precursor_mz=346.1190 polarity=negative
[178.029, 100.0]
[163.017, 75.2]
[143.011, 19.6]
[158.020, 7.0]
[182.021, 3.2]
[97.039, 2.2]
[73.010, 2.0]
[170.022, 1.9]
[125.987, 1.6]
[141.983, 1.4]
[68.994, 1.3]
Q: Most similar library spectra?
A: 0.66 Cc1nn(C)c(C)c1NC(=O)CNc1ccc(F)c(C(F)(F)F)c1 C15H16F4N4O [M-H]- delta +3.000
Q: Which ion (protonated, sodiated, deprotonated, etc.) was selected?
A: [M-H]-
Q: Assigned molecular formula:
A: C15H17F4N3O2
Q: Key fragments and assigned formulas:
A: 182.021 C9H3F3N-, 178.029 C7H4F4N-, 163.017 C7H3F4-, 158.020 C7H3F3N-, 143.011 C7H2F3-
Q: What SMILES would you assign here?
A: CN(CC(=O)NC1CC1)C(=O)CNc1ccc(F)c(C(F)(F)F)c1
Q: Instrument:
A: Bruker timsTOF Pro 2
Q: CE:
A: 60 eV
Q: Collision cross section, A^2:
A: 176.2
